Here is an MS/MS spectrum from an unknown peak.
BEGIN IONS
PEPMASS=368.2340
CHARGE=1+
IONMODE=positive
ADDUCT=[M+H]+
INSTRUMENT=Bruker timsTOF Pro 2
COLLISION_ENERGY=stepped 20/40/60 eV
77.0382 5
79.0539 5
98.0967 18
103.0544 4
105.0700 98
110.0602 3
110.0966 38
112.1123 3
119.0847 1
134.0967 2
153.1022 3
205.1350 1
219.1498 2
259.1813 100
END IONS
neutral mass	367.2260
precursor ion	C22H30N3O2+
fragments	259.1813 C16H23N2O+; 110.0966 C7H12N+; 105.0700 C8H9+; 98.0967 C6H12N+; 77.0382 C6H5+
diagnostic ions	77.0382 = phenyl
formula	C22H29N3O2
rdbe	10
groups	amide, tertiary amine, benzene ring, pyridine, piperidine
smiles	Cc1ccccc1CNC(=O)C(C)N1CCC(Oc2ccncc2C)CC1
